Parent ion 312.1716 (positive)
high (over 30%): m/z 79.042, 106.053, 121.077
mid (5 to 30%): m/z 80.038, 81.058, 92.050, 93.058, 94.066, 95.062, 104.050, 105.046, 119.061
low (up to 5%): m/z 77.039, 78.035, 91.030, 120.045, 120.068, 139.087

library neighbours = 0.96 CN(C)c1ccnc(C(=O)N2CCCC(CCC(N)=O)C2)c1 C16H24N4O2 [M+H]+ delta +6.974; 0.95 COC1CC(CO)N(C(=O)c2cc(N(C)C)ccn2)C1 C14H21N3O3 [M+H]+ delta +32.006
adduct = [M+H]+
neutral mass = 311.1634
candidate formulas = C13H24F3N3S (+0.1 ppm), C9H23FN7O2P (+2.7 ppm), C18H21N3O2 (+3.0 ppm), C8H19F2N9O2 (+4.3 ppm), C8H25N9S2 (-10.0 ppm); 26 CHNOPSFCl formulas within 10 ppm
formula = C18H21N3O2
name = 2-(2-ethyl-3,4-dihydro-2H-1,4-benzoxazine-4-carbonyl)-N,N-dimethylpyridin-4-amine
smiles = CCC1CN(C(=O)c2cc(N(C)C)ccn2)c2ccccc2O1
instrument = Bruker timsTOF Pro 2
collision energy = 60 eV
ccs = 170.9
